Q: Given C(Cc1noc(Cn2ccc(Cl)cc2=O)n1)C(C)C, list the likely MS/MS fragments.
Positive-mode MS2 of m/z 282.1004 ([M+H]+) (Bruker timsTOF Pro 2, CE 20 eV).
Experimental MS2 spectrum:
170.0012 : 100, 113.1077 : 86 "C6H13N2+", 142.0059 : 84 "C6H5ClNO+", 114.0114 : 25 "C5H5ClN+", 96.0812 : 7
Collision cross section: 237.9
